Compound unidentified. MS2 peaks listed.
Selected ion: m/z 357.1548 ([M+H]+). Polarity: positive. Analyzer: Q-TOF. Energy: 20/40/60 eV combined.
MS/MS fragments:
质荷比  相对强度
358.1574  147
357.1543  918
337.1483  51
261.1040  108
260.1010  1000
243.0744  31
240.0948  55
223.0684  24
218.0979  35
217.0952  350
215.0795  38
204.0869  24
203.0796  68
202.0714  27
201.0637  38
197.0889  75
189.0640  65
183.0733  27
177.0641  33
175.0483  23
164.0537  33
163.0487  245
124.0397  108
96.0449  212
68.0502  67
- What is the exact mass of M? 356.1460
- Precursor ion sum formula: C16H20F3N4O2+
- Anyone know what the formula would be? C16H19F3N4O2
- SMILES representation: Cc1nc(C)c(C(=O)N2CCCC(c3nc(C(F)(F)F)cn3C)C2)o1
